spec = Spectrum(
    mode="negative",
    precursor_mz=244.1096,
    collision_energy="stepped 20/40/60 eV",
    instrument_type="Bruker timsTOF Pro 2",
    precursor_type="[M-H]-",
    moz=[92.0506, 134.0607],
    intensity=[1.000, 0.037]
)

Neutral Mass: 245.1164
Formula: C13H15N3O2
Rdbe: 8
Smiles: Cc1noc(CCCC(=O)Nc2ccccc2)n1
